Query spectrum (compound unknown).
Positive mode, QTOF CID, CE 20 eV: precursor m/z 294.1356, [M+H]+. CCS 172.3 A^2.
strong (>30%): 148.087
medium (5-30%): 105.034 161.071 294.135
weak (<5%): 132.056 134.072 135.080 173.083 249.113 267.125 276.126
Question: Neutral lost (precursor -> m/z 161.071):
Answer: C7H7N3
Question: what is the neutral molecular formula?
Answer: C16H15N5O
Question: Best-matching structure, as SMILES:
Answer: n1c(CN2CCc3cncnc3C2)noc1-c1ccccc1
